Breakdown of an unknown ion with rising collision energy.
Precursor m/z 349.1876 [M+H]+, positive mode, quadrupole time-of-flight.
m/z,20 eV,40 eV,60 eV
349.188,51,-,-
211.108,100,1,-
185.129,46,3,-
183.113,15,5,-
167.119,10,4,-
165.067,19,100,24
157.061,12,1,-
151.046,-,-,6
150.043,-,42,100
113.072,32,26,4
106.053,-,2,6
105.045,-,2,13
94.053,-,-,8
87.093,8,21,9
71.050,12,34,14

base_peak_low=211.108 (C10H15N2O3+); base_peak_high=150.043 (C7H6N2O2+)
- Annotate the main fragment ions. 211.108 C10H15N2O3+, 185.129 C9H17N2O2+, 183.113 C9H15N2O2+, 167.119 C9H15N2O+, 165.067 C8H9N2O2+, 150.043 C7H6N2O2+, 113.072 C5H9N2O+, 105.045 C6H5N2+
- MolecularFormula: C17H24N4O4
- Proposed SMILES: COc1ncc(C)cc1NC(=O)N1CCN(C(=O)C2CCCO2)CC1
